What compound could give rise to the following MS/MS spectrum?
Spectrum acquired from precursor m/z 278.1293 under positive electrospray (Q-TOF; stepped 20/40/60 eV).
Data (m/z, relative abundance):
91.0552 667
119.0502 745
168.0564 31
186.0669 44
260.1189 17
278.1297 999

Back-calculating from [M+H]+, 278.1293 - 1.0073 yields a neutral mass of 277.1220 Da.
Of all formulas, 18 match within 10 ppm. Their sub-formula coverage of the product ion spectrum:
C17H15N3O +1.8 ppm, 100%
C14H16FN3O2 -2.3 ppm, 100%
C7H13F2N9O +3.3 ppm, 100%
C15H20NO2P -4.1 ppm, 100%
C16H20ClNO -4.8 ppm, 100%
Tied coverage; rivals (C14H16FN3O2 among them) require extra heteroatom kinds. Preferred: C17H15N3O, +1.8 ppm, RDBE 12.
Subformula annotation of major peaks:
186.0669 C10H8N3O+, loss of C7H8
168.0564 C10H6N3+, loss of C7H10O
119.0502 C8H7O+, loss of C9H9N3
91.0552 C7H7+, loss of C10H9N3O
It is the C17H15N3O compound drawn as Cc1cccc(C(=O)Nc2c[nH]nc2-c2ccccc2)c1.
